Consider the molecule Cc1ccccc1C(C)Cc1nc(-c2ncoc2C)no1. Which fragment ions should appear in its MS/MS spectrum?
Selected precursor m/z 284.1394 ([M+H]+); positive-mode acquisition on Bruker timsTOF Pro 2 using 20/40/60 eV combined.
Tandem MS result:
{MZ 91.055 INT 21 C7H7+, MZ 103.055 INT 6 C8H7+, MZ 104.063 INT 5 C8H8+, MZ 105.071 INT 4 C8H9+, MZ 117.071 INT 14 C9H9+, MZ 119.087 INT 100 C9H11+, MZ 124.051 INT 15 C5H6N3O+, MZ 284.140 INT 9 C16H18N3O2+}
Collision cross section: 160.3
